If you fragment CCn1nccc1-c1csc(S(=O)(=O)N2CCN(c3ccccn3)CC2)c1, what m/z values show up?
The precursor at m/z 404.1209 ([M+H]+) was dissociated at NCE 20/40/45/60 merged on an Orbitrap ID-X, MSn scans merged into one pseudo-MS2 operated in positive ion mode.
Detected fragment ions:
m/z (Th): 51.0229; 56.0493; 78.0337; 95.0601; 96.0442; 107.0601; 119.0601; 121.0758; 133.0757; 162.1023; 226.0640; 404.1204
abundance: 34; 3; 27; 100; 55; 14; 30; 18; 2; 10; 2; 54
